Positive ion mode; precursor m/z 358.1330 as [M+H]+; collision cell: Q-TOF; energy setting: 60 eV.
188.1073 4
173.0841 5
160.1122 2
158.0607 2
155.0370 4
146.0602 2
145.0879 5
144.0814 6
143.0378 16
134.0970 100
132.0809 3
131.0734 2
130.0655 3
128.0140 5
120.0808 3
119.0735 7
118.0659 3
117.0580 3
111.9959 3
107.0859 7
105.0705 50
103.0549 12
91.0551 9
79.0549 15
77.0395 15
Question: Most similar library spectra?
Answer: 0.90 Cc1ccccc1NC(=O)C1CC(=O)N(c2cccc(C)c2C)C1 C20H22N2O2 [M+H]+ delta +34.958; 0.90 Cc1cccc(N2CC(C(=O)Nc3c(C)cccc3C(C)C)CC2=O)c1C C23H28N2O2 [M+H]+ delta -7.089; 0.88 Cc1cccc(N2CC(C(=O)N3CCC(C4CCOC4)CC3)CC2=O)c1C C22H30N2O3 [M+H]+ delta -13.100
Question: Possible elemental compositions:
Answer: C12H22F3N5S2 (-3.2 ppm), C19H20ClN3O2 (+3.7 ppm), C13H20F4N3O2P (+7.8 ppm), C11H19ClF3N7O (-9.7 ppm); 72 CHNOPSFCl formulas within 10 ppm
Question: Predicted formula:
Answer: C19H20ClN3O2
Question: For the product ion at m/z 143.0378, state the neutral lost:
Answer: C13H13NO2
Question: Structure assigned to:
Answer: N-(5-chloropyridin-2-yl)-1-(2,3-dimethylphenyl)-N-methyl-5-oxopyrrolidine-3-carboxamide
Question: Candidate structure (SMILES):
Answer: Cc1cccc(N2CC(C(=O)N(C)c3ccc(Cl)cn3)CC2=O)c1C
